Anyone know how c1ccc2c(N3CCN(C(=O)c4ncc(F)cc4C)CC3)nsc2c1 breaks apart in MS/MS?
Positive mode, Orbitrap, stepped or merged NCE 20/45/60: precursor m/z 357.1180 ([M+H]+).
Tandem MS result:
short, <5%:
314.0760 [C16H13FN3OS+]; 218.0746 [C11H12N3S+]; 138.0347 [C7H5FNO+]; 83.0288
medium, 5-30%:
181.0769 [C9H10FN2O+]; 177.0479 [C9H9N2S+]; 137.0507 [C7H6FN2+]; 110.0397 [C6H5FN+]
tall, >30%:
357.1172 [C18H18FN4OS+]; 156.0451; 128.0502
